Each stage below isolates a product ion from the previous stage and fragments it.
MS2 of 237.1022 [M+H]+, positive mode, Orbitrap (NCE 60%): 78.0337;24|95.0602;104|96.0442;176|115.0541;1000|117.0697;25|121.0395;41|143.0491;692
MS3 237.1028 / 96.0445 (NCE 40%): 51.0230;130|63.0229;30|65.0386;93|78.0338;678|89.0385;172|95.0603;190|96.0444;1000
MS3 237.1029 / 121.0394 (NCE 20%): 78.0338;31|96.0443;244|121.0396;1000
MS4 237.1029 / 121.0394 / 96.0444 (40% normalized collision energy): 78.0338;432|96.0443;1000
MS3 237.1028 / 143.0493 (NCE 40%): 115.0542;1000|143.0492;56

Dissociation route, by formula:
C15H13N2O+, minus C9H8 gives C6H5N2O+
C15H13N2O+, minus C5H6N2 gives C10H7O+
FORMULA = C15H12N2O
CLASS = Imidazopyridines / Imidazopyridinones
SMILES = O=C1N=C2C=CC=CN2C12Cc1ccccc1C2
